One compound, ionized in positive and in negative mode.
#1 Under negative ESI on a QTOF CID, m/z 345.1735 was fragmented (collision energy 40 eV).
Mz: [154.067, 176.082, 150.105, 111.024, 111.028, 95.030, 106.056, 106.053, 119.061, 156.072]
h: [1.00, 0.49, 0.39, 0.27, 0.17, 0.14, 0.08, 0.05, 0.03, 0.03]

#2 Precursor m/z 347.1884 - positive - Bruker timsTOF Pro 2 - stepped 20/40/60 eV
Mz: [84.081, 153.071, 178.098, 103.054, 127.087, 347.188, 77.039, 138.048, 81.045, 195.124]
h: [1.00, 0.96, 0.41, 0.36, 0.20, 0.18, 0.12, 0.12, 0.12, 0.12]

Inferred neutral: 346.1808 from 345.1735 as [M-H]-, 346.1811 from 347.1884 as [M+H]+
Write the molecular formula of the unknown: C18H23FN4O2
Assign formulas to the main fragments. from the [M-H]- precursor, 176.082 C9H10N3O-; 154.067 C8H9FNO-; 119.061 C7H7N2-; 106.053 C6H6N2-; 95.030 C6H4F-
Any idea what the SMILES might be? COc1cccc(F)c1C(C)NC(=O)N1CCCCC1c1cn[nH]c1
Putative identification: N-[1-(2-fluoro-6-methoxyphenyl)ethyl]-2-(1H-pyrazol-4-yl)piperidine-1-carboxamide
